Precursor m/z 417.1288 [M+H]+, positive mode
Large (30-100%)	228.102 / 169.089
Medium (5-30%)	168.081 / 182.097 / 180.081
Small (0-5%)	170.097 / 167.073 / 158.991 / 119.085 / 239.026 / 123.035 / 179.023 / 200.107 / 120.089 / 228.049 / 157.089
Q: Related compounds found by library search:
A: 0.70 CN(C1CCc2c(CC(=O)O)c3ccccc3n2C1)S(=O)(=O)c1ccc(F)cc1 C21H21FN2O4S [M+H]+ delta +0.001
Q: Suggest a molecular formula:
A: C21H21FN2O4S
Q: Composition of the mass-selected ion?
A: C21H22FN2O4S+
Q: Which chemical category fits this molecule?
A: Indoles and derivatives / Carbazoles
Q: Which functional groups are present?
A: carboxylic acid; sulfonamide; benzene ring; indole; aryl fluoride
Q: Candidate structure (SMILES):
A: CN(C1CCc2c(c3ccccc3n2CC(=O)O)C1)S(=O)(=O)c1ccc(F)cc1
Q: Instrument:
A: Orbitrap ID-X
Q: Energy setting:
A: merged NCE 20/30/60
